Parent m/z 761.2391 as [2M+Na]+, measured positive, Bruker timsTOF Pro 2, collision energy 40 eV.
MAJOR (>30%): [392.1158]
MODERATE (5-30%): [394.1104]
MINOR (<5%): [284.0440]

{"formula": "C18H19N5O2S"}
